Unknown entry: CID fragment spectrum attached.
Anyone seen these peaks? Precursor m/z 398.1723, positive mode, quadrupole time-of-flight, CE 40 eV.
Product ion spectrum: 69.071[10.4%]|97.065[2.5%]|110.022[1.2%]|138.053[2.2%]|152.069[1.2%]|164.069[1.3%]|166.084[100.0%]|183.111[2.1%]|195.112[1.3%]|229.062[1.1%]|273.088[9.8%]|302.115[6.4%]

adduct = [M+H]+
formula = C16H26F3N3O3S
name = 1-cyclopentanecarbonyl-N-[1-(2,2,2-trifluoroethyl)piperidin-3-yl]azetidine-3-sulfonamide
smiles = C1CC(NS(=O)(=O)C2CN(C(=O)C3CCCC3)C2)CN(CC(F)(F)F)C1
